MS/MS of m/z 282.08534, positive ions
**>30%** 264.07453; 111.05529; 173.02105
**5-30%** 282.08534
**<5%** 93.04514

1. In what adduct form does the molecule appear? [M+H]+
2. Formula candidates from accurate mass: C15H14ClF2N (-0.8 ppm), C13H10F3N3O (+1.7 ppm), C10H11F4N3O2 (-2.4 ppm), C11H15N5S2 (+4.2 ppm), C12H15ClF3NO (-4.8 ppm); 15 CHNOPSFCl formulas within 5 ppm
3. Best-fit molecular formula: C13H10F3N3O
4. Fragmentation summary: 264.07453 C13H9F3N3+; 173.02105 C8H4F3O+
5. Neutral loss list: H2O (water) to 264.07453
6. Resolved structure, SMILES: N(C(=O)c1ccc(C(F)(F)F)cc1)c1ccc(N)cn1
7. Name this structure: TFAP
8. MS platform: Orbitrap ID-X
9. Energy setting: NCE 30%
